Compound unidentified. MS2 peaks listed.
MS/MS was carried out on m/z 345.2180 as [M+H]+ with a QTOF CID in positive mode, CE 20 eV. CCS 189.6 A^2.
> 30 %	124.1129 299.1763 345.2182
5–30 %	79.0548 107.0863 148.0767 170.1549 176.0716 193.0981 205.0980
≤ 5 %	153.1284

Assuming [M+H]+, subtracting the adduct gives 345.2180 - 1.0073 = 344.2107 Da for the neutral.
Formula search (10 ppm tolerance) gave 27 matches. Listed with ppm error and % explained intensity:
C20H28N2O3 +2.1 ppm, 100%
C15H29ClN6O +4.6 ppm, 94%
C14H29N6O2P +5.1 ppm, 90%
C13H25FN8O2 +6.6 ppm, 86%
Result: C20H28N2O3 explains the most MS/MS signal at +2.1 ppm, RDBE 8.
So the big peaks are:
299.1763 C18H23N2O2+, loss of ethanol (C2H6O)
205.0980 C11H13N2O2+, loss of C9H16O
193.0981 C10H13N2O2+, loss of C10H16O
176.0716 C10H10NO2+, loss of C10H19NO
170.1549 C10H20NO+, loss of C10H9NO2
148.0767 C9H10NO+, loss of C11H19NO2
124.1129 C8H14N+, loss of C12H15NO3
107.0863 C8H11+, loss of C12H18N2O3
79.0548 C6H7+, loss of C14H22N2O3
Rough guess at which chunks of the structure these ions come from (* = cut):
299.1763 *C1CC(NC(=O)Cc2ccc(NC(C)=O)cc2)C12CCCC2
205.0980 *C(*)NC(=O)Cc1ccc(NC(C)=O)cc1
193.0981 *NC(=O)Cc1ccc(NC(C)=O)cc1
176.0716 *C(=O)Cc1ccc(NC(C)=O)cc1
The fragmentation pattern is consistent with CCOC1CC(NC(=O)Cc2ccc(NC(C)=O)cc2)C12CCCC2, formula C20H28N2O3.
